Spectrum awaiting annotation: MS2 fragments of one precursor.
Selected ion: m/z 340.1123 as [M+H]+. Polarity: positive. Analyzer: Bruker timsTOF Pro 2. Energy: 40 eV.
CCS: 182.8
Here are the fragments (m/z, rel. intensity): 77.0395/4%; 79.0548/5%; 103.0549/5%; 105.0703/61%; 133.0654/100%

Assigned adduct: [M+H]+. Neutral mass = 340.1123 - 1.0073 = 339.1050 Da.
Taking C18H17N3O2S from the 75 candidates at 10 ppm (+2.6 ppm error, RDBE 12).
Observed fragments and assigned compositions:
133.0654 C9H9O+, loss of C9H9N3OS
105.0703 C8H9+, loss of C10H9N3O2S
103.0549 C8H7+, loss of C10H11N3O2S
79.0548 C6H7+, loss of C12H11N3O2S
77.0395 C6H5+, loss of C12H13N3O2S; phenyl
Which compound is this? N-[3-(4-methoxyphenyl)-1,2,4-thiadiazol-5-yl]-2,5-dimethylbenzamide, C18H17N3O2S, SMILES COc1ccc(-c2nsc(NC(=O)c3cc(C)ccc3C)n2)cc1.
